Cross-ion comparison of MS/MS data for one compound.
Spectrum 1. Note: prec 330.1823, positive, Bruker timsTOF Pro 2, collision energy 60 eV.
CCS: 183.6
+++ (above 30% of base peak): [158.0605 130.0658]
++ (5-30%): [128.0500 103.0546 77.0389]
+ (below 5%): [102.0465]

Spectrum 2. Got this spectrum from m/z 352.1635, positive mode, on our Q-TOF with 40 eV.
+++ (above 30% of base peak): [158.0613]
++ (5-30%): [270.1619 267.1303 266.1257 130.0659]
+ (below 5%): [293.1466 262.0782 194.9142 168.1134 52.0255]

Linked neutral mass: 329.1750 from 330.1823 as [M+H]+; 329.1743 from 352.1635 as [M+Na]+
{"formula": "C18H23N3O3", "fragments": "from the [M+Na]+ precursor, 270.1619 C16H20N3O+; 266.1257 C14H17N3NaO+; 158.0613 C10H8NO+; 130.0659 C9H8N+", "smiles": "O=C(c1cn(C)c2ccccc12)N1CCN(C(C)CC(=O)O)CC1"}
